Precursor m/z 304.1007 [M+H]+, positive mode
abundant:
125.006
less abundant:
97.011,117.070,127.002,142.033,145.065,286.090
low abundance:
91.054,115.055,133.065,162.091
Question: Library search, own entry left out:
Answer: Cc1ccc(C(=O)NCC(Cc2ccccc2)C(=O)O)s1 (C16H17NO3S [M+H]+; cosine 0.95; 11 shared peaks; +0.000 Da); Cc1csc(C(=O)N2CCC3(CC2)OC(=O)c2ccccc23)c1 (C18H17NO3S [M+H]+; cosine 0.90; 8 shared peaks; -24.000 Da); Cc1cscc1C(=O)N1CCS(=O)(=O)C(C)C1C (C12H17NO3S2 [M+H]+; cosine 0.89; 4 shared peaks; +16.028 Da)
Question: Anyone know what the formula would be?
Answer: C16H17NO3S
Question: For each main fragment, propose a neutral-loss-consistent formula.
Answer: 286.090 C16H16NO2S+; 125.006 C6H5OS+; 97.011 C5H5S+
Question: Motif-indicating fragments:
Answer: 91.054 = benzyl/tropylium
Question: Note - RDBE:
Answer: 9
Question: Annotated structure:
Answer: Cc1ccsc1C(=O)NCC(Cc1ccccc1)C(=O)O
Question: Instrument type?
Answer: Bruker timsTOF Pro 2
Question: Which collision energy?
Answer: 20/40/60 eV combined
Question: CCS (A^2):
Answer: 164.7
